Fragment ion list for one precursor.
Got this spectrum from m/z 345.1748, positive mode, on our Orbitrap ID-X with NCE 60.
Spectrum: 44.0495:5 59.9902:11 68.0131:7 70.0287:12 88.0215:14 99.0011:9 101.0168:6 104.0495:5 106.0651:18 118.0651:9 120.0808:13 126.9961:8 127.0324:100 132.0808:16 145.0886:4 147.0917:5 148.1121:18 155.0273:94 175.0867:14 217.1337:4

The [M+H]+ assignment implies a neutral mass of 345.1748 - 1.0073 = 344.1675 Da.
24 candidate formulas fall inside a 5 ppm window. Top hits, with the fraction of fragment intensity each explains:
C18H24N4OS +1.3 ppm, 100%
C15H25FN4O2S -2.0 ppm, 100%
C16H29N2O2PS -3.5 ppm, 100%
C17H29ClN2OS -4.0 ppm, 95%
Result: C18H24N4OS (+1.3 ppm, RDBE 9). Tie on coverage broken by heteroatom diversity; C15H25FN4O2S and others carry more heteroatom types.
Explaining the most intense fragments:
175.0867 C10H11N2O+, loss of C8H14N2S
155.0273 C6H7N2OS+, loss of C12H18N2
148.1121 C10H14N+, loss of C8H11N3OS
132.0808 C9H10N+, loss of C9H15N3OS
127.0324 C5H7N2S+, loss of C13H18N2O
120.0808 C8H10N+, loss of C10H15N3OS
106.0651 C7H8N+, loss of C11H17N3OS
Proposed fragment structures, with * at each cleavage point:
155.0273 *C(=O)c1cnc(NCC)s1
148.1121 *C(CC)CN(*)c1ccccc1
132.0808 *CCN(C*)c1ccccc1
127.0324 *c1cnc(NCC)s1
Solution: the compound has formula C18H24N4OS and SMILES CCNc1ncc(C(=O)N2CCN(c3ccccc3)CC2CC)s1.
